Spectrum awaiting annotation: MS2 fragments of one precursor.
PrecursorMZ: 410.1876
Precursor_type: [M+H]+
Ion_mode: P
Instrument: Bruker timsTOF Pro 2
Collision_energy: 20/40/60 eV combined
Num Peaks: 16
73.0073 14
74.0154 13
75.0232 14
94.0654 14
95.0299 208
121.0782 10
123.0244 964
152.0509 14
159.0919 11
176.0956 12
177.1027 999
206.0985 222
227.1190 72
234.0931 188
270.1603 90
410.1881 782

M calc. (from [M+H]+): 410.1876 - 1.0073 = 409.1803 Da
Accurate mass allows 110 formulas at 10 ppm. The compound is C23H24FN3O3 (+0.4 ppm, 13 rings plus double bonds).
Which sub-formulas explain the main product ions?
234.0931 C13H13FNO2+, loss of C10H12N2O
206.0985 C12H13FNO+, loss of C11H12N2O2
177.1027 C10H13N2O+, loss of C13H12FNO2
123.0244 C7H4FO+, loss of C16H21N3O2
95.0299 C6H4F+, loss of C17H21N3O3
Best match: O=C(Nc1ccc(N2CCCC2=O)cc1)C1CCN(C(=O)c2ccc(F)cc2)CC1 [C23H24FN3O3]
